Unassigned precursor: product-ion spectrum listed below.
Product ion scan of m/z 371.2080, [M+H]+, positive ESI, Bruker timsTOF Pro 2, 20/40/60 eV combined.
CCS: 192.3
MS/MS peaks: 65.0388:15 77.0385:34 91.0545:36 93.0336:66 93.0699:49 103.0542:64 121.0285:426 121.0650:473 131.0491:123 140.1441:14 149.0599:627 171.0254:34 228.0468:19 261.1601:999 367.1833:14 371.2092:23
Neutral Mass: 370.2005
Precursor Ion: C20H27N4O3+
Fragments: 261.1601 C15H21N2O2+; 149.0599 C9H9O2+; 121.0650 C8H9O+
Diagnostic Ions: 77.0385 = phenyl
Formula: C20H26N4O3
Rdbe: 10
Groups: amide, tertiary amine, benzene ring, piperazine
Smiles: C1CN(C(C)c2nc(C3CC3)no2)CCN1C(=O)c1ccccc1OCC
